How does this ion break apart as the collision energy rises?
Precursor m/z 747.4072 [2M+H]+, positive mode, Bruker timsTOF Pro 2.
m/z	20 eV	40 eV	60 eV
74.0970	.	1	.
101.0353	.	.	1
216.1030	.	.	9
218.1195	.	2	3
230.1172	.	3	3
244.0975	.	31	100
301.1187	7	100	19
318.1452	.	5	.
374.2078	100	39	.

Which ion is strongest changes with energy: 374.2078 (C20H28N3O4+) at the low end, 244.0975 (C14H14NO3+) at the high end.
1. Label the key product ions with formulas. 374.2078 C20H28N3O4+; 301.1187 C16H17N2O4+; 244.0975 C14H14NO3+
2. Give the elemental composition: C20H27N3O4
3. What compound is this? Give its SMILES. CCOc1cc2c(c3[nH]c(C(=O)NCC(=O)NC(C)(C)C)cc13)OC(C)C2
4. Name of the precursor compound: N-tert-butyl-2-({5-ethoxy-2-methyl-2H,3H,8H-furo[3,2-g]indol-7-yl}formamido)acetamide
